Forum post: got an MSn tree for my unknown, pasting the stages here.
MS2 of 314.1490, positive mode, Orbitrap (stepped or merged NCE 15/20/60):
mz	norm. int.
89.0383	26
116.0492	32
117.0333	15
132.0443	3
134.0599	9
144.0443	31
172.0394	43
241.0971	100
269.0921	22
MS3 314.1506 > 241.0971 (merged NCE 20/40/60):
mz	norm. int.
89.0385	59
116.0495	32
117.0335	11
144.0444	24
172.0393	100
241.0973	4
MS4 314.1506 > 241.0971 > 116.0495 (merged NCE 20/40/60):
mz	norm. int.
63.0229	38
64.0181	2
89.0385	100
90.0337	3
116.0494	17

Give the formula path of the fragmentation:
C17H20N3O3+ -(C3H7NO)-> C14H13N2O2+ -(C6H7NO2)-> C8H6N+
PRECURSOR_TYPE:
[M+H]+
Which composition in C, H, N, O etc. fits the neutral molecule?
C17H19N3O3
Assigned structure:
CN(C)C(=O)C1CCCN1C(=O)c1ocnc1-c1ccccc1
